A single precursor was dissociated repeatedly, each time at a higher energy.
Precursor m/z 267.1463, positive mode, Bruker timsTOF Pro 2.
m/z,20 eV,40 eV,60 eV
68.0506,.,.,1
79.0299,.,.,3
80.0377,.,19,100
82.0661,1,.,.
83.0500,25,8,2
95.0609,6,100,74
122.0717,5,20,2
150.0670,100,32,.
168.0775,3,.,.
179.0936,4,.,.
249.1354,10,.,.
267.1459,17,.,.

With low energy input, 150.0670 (C7H8N3O+) is the prominent product ion; with high energy input, 80.0377 (C4H4N2+) is.
Adduct: [M+H]+
Fragments: 150.0670 C7H8N3O+, 122.0717 C6H8N3+, 83.0500 C5H7O+, 80.0377 C4H4N2+
Formula: C12H18N4O3
Smiles: c1nc(C(=O)NCC2(O)CCOC2)cnc1N(C)C
